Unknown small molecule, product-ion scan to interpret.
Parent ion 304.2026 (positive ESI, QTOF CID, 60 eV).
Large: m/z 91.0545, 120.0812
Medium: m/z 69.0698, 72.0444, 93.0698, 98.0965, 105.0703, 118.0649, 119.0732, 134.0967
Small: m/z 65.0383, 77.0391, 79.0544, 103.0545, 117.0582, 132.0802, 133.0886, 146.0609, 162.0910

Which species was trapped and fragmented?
[M+H]+
Determine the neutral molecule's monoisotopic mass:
303.1947
Which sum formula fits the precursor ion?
C17H26N3O2+
Formula:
C17H25N3O2
Total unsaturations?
7
Groups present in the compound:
amide; aniline nitrogen; benzene ring
Inferred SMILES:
Cc1cccc(N(CCC(N)=O)CC(=O)NCC2CCC2)c1
